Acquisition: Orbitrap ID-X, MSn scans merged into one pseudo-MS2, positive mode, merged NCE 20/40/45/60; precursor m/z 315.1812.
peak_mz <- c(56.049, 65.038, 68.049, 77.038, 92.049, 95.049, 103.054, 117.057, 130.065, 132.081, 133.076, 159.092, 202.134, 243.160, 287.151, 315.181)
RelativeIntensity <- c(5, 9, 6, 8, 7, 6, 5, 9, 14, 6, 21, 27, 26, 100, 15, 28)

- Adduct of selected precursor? [M+H]+
- Which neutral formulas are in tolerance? C17H22N4O2 (-1.1 ppm), C10H22N10S (-3.3 ppm), C14H28F2O3S (+3.8 ppm); 16 CHNOPSFCl formulas within 5 ppm
- Provide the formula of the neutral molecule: C17H22N4O2
- Formula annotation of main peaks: 243.160 C14H19N4+; 202.134 C12H16N3+; 159.092 C10H11N2+
- What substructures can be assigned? carbamate, benzene ring, piperazine, pyrazole
- SMILES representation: CCOC(=O)N1CCN(c2cc(C)nn2-c2ccccc2)CC1
- Compound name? Ethyl 4-(3-methyl-1-phenyl-1H-pyrazol-5-yl)piperazine-1-carboxylate
